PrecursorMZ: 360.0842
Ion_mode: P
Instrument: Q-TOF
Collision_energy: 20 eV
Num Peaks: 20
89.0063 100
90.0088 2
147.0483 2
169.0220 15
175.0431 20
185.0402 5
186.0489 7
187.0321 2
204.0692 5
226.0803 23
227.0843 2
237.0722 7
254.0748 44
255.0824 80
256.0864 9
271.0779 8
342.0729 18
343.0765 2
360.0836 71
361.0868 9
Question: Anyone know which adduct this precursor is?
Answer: [M+H]+
Question: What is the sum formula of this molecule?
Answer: C16H19ClFNO3S
Question: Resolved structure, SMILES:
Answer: CC(C)(C(=O)NC1CC1c1c(F)cccc1Cl)S(=O)(=O)C1CC1
